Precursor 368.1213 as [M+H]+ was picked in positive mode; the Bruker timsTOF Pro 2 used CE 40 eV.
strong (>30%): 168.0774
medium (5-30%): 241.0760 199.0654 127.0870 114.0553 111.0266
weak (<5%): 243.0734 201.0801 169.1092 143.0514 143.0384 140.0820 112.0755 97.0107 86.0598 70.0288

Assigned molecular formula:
C15H21N5O2S2
What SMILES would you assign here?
Cn1c(SCC(=O)NCCc2cccs2)nnc1N1CCOCC1
Proper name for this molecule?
2-{[4-methyl-5-(morpholin-4-yl)-4H-1,2,4-triazol-3-yl]sulfanyl}-N-[2-(thiophen-2-yl)ethyl]acetamide
